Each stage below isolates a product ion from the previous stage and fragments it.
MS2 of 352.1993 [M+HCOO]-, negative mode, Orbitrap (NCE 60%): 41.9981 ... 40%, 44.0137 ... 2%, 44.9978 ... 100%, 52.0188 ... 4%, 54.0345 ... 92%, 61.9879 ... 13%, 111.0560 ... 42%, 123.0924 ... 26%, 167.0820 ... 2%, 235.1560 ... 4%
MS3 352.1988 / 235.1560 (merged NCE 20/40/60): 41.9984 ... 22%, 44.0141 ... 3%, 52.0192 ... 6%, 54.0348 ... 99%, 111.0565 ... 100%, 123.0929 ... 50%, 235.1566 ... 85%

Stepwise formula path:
C16H26N5O4-, minus C4H7NO3 gives C12H19N4O-
Q: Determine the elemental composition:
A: C15H25N5O2
Q: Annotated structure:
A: CCNC(=O)N1CCC(NC(=O)c2cc(C(C)C)nn2C)C1
